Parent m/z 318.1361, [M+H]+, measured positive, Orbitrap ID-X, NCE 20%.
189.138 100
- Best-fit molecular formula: C17H20ClN3O
- Assign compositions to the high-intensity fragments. 189.138 C12H17N2+
- Give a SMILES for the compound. Clc1cnccc1OCC1CCN(Cc2ccccn2)CC1
- Best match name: 3-chloro-4-({1-[(pyridin-2-yl)methyl]piperidin-4-yl}methoxy)pyridine
